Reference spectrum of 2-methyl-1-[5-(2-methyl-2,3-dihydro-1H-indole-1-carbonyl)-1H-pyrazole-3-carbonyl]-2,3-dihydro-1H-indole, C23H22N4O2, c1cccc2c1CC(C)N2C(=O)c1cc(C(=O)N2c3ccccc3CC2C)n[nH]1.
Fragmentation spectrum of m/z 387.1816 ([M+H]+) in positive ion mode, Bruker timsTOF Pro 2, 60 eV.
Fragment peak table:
# +++ (30-100%)
121.004 [C5HN2O2+], 170.097, 160.076 [C10H10NO+], 92.997
# ++ (5-30%)
65.002 [C4HO+], 154.066, 132.081 [C9H10N+], 118.066 [C8H8N+], 155.072, 134.097 [C9H12N+], 117.058 [C8H7N+], 180.081, 142.065 [C10H8N+], 106.066 [C7H8N+]
Ion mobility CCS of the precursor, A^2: 195.2
